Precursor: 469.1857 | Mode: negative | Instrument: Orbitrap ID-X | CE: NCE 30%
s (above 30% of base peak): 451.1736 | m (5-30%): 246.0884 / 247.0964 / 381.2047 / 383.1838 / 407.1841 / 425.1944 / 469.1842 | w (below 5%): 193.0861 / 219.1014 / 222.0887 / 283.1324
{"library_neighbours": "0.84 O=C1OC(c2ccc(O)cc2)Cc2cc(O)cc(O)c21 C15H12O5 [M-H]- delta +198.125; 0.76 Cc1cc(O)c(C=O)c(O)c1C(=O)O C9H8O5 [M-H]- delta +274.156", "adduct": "[M-H]-", "formula": "C26H30O8", "fragments": "451.1736 C26H27O7-; 425.1944 C25H29O6-; 407.1841 C25H27O5-; 381.2047 C24H29O4-; 247.0964 C14H15O4-", "neutral_losses": "H2O (water) to 451.1736; CO2 (carbon dioxide) to 425.1944", "rdbe": "12", "smiles": "CCCCCc1cc2cc(O)cc(Oc3c(O)cc(O)c(C(=O)O)c3CCCCC)c2c(=O)o1"}
